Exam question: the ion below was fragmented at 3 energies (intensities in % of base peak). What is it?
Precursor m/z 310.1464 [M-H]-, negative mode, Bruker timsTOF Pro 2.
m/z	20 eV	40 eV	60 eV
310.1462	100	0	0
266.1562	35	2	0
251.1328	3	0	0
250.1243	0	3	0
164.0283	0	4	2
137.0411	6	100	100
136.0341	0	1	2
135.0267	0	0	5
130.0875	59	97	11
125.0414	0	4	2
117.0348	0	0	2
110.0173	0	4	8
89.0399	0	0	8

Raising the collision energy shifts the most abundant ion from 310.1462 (C16H21FNO4-) to 137.0411 (C8H6FO-).
formula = C16H22FNO4
smiles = COc1ccc(CCC(=O)NC(C)(C(=O)O)C(C)C)cc1F
